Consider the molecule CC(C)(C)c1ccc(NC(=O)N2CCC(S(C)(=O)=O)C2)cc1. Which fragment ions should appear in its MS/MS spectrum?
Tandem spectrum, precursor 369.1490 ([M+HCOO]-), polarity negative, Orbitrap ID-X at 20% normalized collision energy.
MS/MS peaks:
mz,intensity,formula
44.998,14,
63.962,2,O2S-
78.985,57,CH3O2S-
174.023,3,C6H8NO3S-
323.143,100,C16H23N2O3S-
